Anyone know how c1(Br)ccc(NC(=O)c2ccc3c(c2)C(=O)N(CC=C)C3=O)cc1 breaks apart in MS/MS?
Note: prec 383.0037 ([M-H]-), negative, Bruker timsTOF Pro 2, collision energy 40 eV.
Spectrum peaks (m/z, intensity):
mass = { 78.918, 145.017, 186.056, 195.940, 383.003 };
intensity = { 14, 83, 100, 6, 9 };
label = ["Br-", "C8H3NO2-", "C11H8NO2-", "C7H3BrNO-", "C18H12BrN2O3-"]
